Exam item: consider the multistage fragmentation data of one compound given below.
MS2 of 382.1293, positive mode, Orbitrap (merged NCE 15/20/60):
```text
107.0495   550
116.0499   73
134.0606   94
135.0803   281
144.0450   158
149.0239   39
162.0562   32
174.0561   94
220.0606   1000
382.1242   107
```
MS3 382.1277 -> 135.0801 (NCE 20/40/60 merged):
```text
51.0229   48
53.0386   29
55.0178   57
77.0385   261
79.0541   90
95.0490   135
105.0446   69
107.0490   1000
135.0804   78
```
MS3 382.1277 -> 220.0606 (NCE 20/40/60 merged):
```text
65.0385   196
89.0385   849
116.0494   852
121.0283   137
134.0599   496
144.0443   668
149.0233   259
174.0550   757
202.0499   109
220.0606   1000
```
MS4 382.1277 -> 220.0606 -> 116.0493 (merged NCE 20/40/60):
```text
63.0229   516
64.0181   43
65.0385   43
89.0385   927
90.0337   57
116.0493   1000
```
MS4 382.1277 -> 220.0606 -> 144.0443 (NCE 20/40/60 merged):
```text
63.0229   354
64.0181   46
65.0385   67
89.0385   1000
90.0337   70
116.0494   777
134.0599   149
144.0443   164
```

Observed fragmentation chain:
C21H20NO6+ -(C12H9NO5)-> C9H11O+
C21H20NO6+ -(C10H10O2)-> C11H10NO4+ -(C3H4O4)-> C8H6N+
C21H20NO6+ -(C10H10O2)-> C11H10NO4+ -(C2H4O3)-> C9H6NO+
{"adduct": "[M+H]+", "formula": "C21H19NO6", "smiles": "COc1cccc2cc(C(=O)Nc3ccc(C(=O)OC(C)C)cc3)c(=O)oc12"}
